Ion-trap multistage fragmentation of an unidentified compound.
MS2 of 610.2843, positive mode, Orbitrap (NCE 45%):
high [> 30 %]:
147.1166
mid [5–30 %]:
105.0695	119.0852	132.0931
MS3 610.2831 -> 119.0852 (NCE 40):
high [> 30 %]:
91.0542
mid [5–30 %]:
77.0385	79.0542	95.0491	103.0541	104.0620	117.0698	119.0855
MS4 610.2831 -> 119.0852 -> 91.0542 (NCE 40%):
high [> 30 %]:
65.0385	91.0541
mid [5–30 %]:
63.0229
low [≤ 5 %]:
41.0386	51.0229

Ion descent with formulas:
C35H40N5O3S+ -(C26H29N5O3S)-> C9H11+ -(C2H4)-> C7H7+
What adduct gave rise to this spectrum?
[M+H]+
Formula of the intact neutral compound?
C35H39N5O3S
Assigned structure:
CCn1c(CCCc2ccc(-c3ccc(NS(=O)(=O)c4ccccc4)cn3)cc2)nn(Cc2ccc(C(C)(C)C)cc2)c1=O
